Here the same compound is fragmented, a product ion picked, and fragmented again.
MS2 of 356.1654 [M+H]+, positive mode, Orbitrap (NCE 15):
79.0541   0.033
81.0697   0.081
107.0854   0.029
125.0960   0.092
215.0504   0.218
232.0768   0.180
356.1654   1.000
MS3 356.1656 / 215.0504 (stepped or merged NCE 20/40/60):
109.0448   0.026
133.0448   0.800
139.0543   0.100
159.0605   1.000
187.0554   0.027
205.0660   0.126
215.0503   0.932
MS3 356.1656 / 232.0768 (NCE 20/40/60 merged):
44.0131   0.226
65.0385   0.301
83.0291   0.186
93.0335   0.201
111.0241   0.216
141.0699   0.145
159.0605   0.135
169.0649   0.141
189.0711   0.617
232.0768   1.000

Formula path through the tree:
C21H23FNO3+, minus C8H15NO gives C13H8FO2+
C21H23FNO3+, minus C8H12O gives C13H11FNO2+
Which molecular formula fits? C21H22FNO3. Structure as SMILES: O=C(NC1CCC12CCOCC2)c1cccc(Oc2ccc(F)cc2)c1.
